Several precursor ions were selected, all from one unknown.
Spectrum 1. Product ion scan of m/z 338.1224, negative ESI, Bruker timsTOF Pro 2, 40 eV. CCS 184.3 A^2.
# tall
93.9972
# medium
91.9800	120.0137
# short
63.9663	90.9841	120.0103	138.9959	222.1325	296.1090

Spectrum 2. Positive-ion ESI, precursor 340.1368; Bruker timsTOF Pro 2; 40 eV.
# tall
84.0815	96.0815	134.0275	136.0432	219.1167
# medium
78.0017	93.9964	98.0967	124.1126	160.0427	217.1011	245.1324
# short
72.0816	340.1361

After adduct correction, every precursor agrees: 339.1297 from 338.1224 as [M-H]-, 339.1295 from 340.1368 as [M+H]+.
Which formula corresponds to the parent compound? C12H25N3O4S2. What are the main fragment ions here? from the [M+H]+ precursor, 219.1167 C9H19N2O2S+, 136.0432 C4H10NO2S+, 134.0275 C4H8NO2S+, 96.0815 C6H10N+, 84.0815 C5H10N+. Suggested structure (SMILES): CNS(=O)(=O)CCCN1CCCC(N2CCCS2(=O)=O)C1.
